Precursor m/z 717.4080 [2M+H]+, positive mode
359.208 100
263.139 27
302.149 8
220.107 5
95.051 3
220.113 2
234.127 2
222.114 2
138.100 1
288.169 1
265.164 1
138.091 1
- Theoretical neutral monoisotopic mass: 358.2005
- Which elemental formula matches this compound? C19H26N4O3
- Annotated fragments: 359.208 C19H27N4O3+; 302.149 C16H20N3O3+; 263.139 C14H19N2O3+; 220.107 C11H14N3O2+
- Substructures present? amide; lactam; furan; pyrazole
- Structural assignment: CCN(Cc1occc1C)C(=O)C1CC(=O)N(C)C1c1cnn(C)c1C
- Which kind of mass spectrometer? Bruker timsTOF Pro 2
- Collision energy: 20 eV
- Collision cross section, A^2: 277.0
